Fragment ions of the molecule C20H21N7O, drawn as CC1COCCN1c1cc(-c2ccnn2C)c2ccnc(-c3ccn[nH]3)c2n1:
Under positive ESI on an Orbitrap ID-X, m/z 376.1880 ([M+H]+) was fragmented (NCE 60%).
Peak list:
big peaks, >30%:
206.085; 247.099 [C15H11N4+]; 249.113; 264.115; 274.110 [C16H12N5+]; 277.121 [C15H13N6+]; 290.140; 318.147 [C17H16N7+]; 376.189 [C20H22N7O+]
mid-size peaks, 5-30%:
208.087 [C13H10N3+]; 248.105; 263.129; 288.125 [C17H14N5+]
